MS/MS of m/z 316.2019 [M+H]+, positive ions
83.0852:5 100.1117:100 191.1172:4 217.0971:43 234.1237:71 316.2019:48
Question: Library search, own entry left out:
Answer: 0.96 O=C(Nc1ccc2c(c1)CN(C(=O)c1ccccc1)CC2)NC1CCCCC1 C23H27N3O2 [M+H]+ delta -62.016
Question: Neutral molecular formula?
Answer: C18H25N3O2
Question: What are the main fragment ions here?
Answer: 234.1237 C12H16N3O2+, 217.0971 C12H13N2O2+, 100.1117 C6H14N+
Question: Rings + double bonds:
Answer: 8
Question: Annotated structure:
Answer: Cc1ccc(NC(=O)NC2CCCCC2)cc1NC(=O)C1CC1
Question: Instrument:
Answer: Orbitrap ID-X
Question: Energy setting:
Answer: 20% (normalized)
